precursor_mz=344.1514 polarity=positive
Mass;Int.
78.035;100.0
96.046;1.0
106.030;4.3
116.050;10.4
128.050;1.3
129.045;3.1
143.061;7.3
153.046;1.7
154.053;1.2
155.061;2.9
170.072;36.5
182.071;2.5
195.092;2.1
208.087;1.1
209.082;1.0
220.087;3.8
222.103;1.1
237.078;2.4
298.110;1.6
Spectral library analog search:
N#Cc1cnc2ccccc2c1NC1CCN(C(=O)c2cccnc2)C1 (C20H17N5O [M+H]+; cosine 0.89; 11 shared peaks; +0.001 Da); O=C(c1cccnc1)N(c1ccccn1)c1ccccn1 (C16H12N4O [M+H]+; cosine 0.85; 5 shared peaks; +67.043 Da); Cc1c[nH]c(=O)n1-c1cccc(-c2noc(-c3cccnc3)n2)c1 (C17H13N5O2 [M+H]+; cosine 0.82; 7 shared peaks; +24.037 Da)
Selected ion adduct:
[M+H]+
Suggest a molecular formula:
C20H17N5O
Major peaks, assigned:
220.087 C14H10N3+, 170.072 C10H8N3+, 143.061 C9H7N2+, 106.030 C6H4NO+, 78.035 C5H4N+
What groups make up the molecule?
amide; nitrile; benzene ring; pyridine; pyrrolidine
Canonical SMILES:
N#Cc1cnc2ccccc2c1NC1CCN(C(=O)c2ccccn2)C1
MS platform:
Bruker timsTOF Pro 2
CE:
60 eV
Collision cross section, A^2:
181.4
